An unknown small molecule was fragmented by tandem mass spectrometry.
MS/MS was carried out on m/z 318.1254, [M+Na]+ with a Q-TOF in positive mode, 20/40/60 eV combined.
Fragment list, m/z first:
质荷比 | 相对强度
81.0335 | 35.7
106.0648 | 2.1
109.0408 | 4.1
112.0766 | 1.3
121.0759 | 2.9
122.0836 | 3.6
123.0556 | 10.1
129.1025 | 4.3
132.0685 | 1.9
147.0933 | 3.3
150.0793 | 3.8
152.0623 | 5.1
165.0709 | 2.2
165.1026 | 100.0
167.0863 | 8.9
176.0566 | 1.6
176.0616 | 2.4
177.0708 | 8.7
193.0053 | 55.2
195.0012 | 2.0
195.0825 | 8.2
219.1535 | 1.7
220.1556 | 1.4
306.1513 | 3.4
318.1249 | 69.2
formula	C14H21N3O2S
smiles	COCc1csc(NC(=O)N2CCCC2C2CCC2)n1
